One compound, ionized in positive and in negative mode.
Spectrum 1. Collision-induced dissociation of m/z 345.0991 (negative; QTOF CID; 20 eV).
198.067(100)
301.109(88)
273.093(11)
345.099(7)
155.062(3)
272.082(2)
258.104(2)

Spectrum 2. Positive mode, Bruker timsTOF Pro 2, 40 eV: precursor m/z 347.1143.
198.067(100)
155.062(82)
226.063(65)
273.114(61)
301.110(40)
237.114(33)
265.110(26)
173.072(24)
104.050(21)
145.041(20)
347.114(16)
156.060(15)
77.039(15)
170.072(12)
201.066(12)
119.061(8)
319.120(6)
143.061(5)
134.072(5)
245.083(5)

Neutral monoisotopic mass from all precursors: 346.1064 from 345.0991 as [M-H]-; 346.1070 from 347.1143 as [M+H]+.
FORMULA: C19H14N4O3
FRAGMENTS: from the [M+H]+ precursor, 319.120 C18H15N4O2+; 301.110 C18H13N4O+; 273.114 C17H13N4+; 245.083 C15H9N4+; 77.039 C6H5+
NAME: 3-{2-oxo-3-phenyl-2H-[1,2,4]triazino[2,3-c]quinazolin-6-yl}propanoic acid
SMILES: O=C(O)CCc1nc2ccccc2c2nc(=O)c(-c3ccccc3)nn12
